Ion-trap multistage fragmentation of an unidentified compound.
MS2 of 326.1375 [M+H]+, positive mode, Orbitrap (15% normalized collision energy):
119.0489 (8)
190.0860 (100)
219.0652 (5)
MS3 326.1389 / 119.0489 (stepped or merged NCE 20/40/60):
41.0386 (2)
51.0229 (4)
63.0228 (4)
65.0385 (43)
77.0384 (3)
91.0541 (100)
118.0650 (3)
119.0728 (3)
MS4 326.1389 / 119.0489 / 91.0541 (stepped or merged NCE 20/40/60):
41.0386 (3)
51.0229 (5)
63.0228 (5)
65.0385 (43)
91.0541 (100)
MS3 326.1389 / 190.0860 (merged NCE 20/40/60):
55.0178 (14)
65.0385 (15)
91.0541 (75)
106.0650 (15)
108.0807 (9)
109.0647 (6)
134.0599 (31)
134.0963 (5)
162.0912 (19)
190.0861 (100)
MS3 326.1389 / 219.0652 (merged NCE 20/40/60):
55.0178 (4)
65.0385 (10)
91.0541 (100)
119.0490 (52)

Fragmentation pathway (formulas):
C19H20NO4+, minus C11H13NO3 gives C8H7O+, minus CO gives C7H7+
C19H20NO4+, minus C8H8O2 gives C11H12NO2+
C19H20NO4+, minus C7H9N gives C12H11O4+
formula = C19H19NO4
smiles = Cc1ccccc1NC(=O)CCC(=O)OCC(=O)c1ccccc1
name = 2-oxo-2-phenylethyl 4-oxo-4-(2-toluidino)butanoate
